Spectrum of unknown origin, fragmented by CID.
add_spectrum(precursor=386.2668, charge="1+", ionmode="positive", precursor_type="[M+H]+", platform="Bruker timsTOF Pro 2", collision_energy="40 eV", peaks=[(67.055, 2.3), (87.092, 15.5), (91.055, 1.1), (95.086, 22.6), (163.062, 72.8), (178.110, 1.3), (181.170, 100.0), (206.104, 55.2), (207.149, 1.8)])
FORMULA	C20H31N7O
GROUPS	secondary amine; tertiary amine; aniline nitrogen; urea; piperazine; pyrimidine
SMILES	O=C(Nc1cnc(N2CCNCC2)nc1)N1CCN(C2CC3CCC2C3)CC1
